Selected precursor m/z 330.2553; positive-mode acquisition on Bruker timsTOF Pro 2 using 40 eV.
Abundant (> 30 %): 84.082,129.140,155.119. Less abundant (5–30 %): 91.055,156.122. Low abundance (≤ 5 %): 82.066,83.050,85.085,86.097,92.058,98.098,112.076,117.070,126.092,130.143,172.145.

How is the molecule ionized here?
[M+H]+
Exact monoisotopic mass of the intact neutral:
329.2467
What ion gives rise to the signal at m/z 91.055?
C7H7+
Characteristic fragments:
91.055 = benzyl/tropylium
Which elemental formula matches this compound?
C20H31N3O
Determine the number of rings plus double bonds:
7
So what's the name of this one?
N-(2-benzylcyclopentyl)-3-[(dimethylamino)methyl]pyrrolidine-1-carboxamide
Write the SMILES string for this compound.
CN(C)CC1CCN(C(=O)NC2CCCC2Cc2ccccc2)C1
